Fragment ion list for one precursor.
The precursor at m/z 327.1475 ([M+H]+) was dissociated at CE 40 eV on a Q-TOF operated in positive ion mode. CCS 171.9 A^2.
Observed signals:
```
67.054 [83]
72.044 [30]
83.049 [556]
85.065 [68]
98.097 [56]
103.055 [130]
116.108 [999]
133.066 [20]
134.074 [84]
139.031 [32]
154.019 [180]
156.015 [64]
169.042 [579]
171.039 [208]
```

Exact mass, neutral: 326.1397. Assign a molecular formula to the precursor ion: C16H24ClN2O3+. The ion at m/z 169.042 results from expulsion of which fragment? C7H14N2O2. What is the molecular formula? C16H23ClN2O3. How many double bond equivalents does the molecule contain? 6. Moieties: methoxy, urea, benzene ring, aryl chloride. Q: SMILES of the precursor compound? COc1ccc(Cl)cc1CCNC(=O)N(C)CC1CCOC1. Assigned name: 1-[2-(5-chloro-2-methoxyphenyl)ethyl]-3-methyl-3-[(oxolan-3-yl)methyl]urea.
